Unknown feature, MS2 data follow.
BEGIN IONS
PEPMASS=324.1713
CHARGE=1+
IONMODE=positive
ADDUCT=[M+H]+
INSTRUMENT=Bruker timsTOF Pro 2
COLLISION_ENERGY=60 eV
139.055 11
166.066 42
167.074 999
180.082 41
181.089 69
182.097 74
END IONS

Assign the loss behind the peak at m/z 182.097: C6H10N2O2. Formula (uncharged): C19H21N3O2. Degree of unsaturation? 11. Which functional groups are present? amide, lactam, benzene ring, pyridine. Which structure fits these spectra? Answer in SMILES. Cc1ccc(C(NC(=O)C2CCCC(=O)N2)c2ccccn2)cc1.
